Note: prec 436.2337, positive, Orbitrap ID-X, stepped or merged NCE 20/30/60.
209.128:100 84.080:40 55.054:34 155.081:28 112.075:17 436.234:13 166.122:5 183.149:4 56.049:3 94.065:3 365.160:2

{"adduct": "[M+H]+", "formula": "C24H29N5O3", "fragments": "209.128 C11H17N2O2+, 84.080 C5H10N+, 55.054 C4H7+", "smiles": "O=C(Nc1ccccc1)Nc1ccc(NC(=O)N2CCCC(C(=O)NCC3CC3)C2)cc1", "name": "N3-(CYCLOPROPYLMETHYL)-N1-{4-[(PHENYLCARBAMOYL)AMINO]PHENYL}PIPERIDINE-1,3-DICARBOXAMIDE"}
